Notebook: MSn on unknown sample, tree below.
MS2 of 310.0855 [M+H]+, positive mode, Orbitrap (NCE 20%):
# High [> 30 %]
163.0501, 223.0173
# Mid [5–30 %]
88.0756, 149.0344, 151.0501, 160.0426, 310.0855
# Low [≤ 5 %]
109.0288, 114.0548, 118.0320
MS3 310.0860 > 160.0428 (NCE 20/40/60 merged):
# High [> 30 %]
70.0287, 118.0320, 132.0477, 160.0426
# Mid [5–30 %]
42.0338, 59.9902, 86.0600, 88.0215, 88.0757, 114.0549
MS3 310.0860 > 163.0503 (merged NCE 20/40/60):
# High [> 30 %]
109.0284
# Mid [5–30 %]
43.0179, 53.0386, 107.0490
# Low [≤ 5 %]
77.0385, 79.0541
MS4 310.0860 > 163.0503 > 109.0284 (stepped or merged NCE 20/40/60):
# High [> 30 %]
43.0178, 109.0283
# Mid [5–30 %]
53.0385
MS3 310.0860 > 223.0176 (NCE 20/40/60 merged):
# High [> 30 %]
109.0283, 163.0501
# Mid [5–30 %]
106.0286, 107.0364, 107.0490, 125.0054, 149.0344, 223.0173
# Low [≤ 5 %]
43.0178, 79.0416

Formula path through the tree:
C13H16N3O4S+ -(C7H6N2O2)-> C6H10NO2S+
C13H16N3O4S+ -(C4H9NO)-> C9H7N2O3S+
Determine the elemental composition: C13H15N3O4S
Which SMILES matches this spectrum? Cc1occc1-c1nnc(SCC(=O)N2CCOCC2)o1
